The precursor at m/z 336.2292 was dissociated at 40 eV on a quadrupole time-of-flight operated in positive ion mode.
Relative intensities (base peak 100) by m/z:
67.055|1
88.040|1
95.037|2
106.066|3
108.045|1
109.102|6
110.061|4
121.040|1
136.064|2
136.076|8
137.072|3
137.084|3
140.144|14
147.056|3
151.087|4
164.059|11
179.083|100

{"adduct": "[M+H]+", "neutral_mass": "335.2209", "precursor_ion": "C18H30N3O3+", "formula": "C18H29N3O3", "smiles": "COc1cnccc1C(C)NC(=O)N(C)CC1(O)CCCCCC1"}
